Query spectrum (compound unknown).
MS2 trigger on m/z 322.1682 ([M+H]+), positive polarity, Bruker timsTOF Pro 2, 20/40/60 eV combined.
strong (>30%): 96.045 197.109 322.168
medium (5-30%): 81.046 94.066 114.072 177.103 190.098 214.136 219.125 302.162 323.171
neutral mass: 321.1601
precursor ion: C15H21FN5O2+
formula: C15H20FN5O2
rdbe: 8
groups: amide; tertiary amine; pyrrolidine; pyrazole
smiles: Cc1cc(CN2CC(F)CC2CNC(=O)Cn2cccn2)on1
name: N-{[(2S,4S)-4-fluoro-1-[(3-methyl-1,2-oxazol-5-yl)methyl]pyrrolidin-2-yl]methyl}-2-(1H-pyrazol-1-yl)acetamide
